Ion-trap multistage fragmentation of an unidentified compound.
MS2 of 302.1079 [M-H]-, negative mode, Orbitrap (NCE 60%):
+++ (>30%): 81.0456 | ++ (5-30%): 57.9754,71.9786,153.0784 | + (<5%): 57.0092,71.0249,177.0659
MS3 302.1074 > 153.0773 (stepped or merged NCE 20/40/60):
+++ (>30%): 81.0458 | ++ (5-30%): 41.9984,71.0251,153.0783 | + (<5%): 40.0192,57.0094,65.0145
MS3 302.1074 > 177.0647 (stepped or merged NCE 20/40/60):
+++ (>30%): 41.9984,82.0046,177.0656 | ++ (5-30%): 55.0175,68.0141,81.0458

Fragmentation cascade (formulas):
C14H16N5OS- -(C8H7NS)-> C6H9N4O-
Question: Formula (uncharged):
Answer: C14H17N5OS
Question: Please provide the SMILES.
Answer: Cc1ccn(CC(=O)NNC(=S)NCc2ccccc2)n1
